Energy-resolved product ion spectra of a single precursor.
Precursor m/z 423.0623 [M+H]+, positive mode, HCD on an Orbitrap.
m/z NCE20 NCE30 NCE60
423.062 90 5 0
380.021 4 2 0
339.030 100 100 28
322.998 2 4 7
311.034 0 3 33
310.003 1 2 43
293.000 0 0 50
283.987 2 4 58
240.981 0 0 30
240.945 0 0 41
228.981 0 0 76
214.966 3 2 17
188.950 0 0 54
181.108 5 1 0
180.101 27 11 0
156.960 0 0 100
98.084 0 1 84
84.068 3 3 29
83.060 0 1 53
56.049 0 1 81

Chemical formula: C18H16Cl2N4O4. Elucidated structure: Cc1nonc1CN1CCN(C(=O)c2cc(=O)c3cc(Cl)cc(Cl)c3o2)CC1.
